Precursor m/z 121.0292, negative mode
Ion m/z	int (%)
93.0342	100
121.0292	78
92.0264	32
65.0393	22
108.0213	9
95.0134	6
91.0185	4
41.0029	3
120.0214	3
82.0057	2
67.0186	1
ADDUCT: [M-H]-
CANDIDATE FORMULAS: C7H6O2 (-2.5 ppm), C2H7ClN4 (+4.5 ppm)
FORMULA: C7H6O2
NEUTRAL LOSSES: CO (carbon monoxide) to 93.0342
CLASS: Carbonyl compounds
GROUPS: aldehyde, phenol, benzene ring
SMILES: O=Cc1cccc(O)c1
NAME: 3-hydroxybenzaldehyde
INSTRUMENT: Orbitrap ID-X
COLLISION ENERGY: 45% (normalized)
